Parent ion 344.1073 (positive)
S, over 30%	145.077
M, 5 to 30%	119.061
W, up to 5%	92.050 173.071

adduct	[M+H]+
candidate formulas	C17H17N3O3S (+2.8 ppm), C15H19FNO5P (+4.5 ppm), C14H21ClF3NOS (+4.6 ppm), C9H13F4N7O3 (-4.6 ppm); 80 CHNOPSFCl formulas within 10 ppm
formula	C17H17N3O3S
precursor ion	C17H18N3O3S+
fragments	145.077 C9H9N2+, 119.061 C7H7N2+
name	N-(2-methanesulfonylphenyl)-2-{8-methylimidazo[1,2-a]pyridin-2-yl}acetamide
smiles	Cc1cccn2cc(CC(=O)Nc3ccccc3S(C)(=O)=O)nc12
instrument	Bruker timsTOF Pro 2
collision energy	40 eV
ccs	177.0
